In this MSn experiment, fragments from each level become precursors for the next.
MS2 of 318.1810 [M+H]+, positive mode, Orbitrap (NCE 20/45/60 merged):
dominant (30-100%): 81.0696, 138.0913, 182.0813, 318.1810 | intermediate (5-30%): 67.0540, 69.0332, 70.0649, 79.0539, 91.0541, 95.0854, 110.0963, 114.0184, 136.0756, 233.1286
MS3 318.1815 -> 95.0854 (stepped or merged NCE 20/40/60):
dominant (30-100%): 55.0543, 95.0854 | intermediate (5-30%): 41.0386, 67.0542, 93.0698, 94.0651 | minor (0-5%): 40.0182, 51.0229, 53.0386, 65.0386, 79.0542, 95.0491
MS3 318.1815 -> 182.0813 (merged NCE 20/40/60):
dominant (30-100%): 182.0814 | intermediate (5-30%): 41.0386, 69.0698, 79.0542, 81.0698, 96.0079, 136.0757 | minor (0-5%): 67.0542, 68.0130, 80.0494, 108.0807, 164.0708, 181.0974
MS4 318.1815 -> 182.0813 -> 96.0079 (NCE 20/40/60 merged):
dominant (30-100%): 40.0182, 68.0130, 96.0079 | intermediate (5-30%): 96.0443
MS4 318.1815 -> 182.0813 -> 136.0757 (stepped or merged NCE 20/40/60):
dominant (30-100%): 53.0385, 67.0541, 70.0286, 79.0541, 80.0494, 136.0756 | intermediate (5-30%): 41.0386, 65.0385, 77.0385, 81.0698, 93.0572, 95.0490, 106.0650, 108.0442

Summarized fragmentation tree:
C17H24N3O3+ -(C10H13N3O3)-> C7H11+
formula: C17H23N3O3
smiles: O=C(c1coc(C2CCCC2)n1)N1CCC(N2CCCC2=O)C1
